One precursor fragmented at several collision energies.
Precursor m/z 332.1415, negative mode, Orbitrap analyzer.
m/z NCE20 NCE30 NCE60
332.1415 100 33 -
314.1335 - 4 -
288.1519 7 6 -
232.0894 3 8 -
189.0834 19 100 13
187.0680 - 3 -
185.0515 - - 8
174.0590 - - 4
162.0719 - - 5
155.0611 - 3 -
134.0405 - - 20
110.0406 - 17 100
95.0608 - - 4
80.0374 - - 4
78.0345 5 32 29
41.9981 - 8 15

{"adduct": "[M-H]-", "formula": "C17H20FN3O3", "smiles": "CCc1c(C(=O)NCC(C)CC(=O)O)cnn1-c1ccc(F)cc1"}
